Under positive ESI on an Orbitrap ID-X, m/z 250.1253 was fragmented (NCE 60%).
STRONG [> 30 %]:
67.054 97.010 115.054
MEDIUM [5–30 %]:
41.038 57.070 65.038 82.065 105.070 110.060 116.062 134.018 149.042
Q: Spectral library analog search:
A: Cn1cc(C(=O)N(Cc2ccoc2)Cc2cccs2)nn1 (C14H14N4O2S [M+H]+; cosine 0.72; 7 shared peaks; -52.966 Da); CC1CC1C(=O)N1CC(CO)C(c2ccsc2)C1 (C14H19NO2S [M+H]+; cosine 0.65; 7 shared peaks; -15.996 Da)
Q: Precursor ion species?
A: [M+H]+
Q: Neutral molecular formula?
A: C14H19NOS
Q: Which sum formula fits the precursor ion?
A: C14H20NOS+
Q: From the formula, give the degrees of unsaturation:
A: 6
Q: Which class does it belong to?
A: Fatty Acyls / Fatty amides
Q: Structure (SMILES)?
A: C(=O)(C=CC=CCc1cccs1)NCC(C)C
Q: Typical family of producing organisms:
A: Asteraceae
